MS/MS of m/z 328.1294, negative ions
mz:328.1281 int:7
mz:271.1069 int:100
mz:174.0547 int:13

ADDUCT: [M-H]-
FORMULA: C17H19N3O4
FRAGMENTS: 271.1069 C15H15N2O3-, 174.0547 C10H8NO2-
RDBE: 10
SMILES: Cc1cc(=O)oc2cc(NC(=O)C3CCCN3C(=O)CN)ccc12
INSTRUMENT: Orbitrap ID-X
COLLISION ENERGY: 30% (normalized)
